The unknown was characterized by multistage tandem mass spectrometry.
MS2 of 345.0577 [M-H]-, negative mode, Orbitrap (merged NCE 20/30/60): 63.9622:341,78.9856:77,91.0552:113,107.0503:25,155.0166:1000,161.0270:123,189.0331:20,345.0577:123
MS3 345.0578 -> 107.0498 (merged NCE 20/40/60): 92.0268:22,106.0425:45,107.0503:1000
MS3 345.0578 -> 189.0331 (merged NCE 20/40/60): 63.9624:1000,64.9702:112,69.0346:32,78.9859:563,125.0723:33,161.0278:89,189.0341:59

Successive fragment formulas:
C13H17N2O5S2- -(C7H8O2S)-> C6H9N2O3S-
FORMULA: C13H18N2O5S2
SMILES: Cc1ccc(S(=O)(=O)NNC(=O)CC2CCS(=O)(=O)C2)cc1
NAME: N'-[(1,1-dioxidotetrahydro-3-thienyl)acetyl]-4-methylbenzenesulfonohydrazide
